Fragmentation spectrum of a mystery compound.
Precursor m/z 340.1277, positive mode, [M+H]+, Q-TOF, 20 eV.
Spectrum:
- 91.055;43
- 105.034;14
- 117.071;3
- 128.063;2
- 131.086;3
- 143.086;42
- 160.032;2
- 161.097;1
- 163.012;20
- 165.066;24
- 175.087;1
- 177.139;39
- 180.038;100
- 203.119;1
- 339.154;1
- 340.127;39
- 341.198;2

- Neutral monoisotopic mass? 339.1195
- Ion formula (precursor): C16H17F3N3O2+
- Peak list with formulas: 180.038 C5H5F3N3O+, 163.012 C5H2F3N2O+, 143.086 C11H11+, 91.055 C7H7+
- formula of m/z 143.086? C11H11+
- Product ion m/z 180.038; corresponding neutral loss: C11H12O
- Chemical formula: C16H16F3N3O2
- Unsaturation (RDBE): 9
- Predicted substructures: amide, alcohol, benzene ring, imidazole, trifluoromethyl
- Which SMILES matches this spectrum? c1cccc(C2(CO)CC(NC(=O)c3nc[nH]c3C(F)(F)F)C2)c1
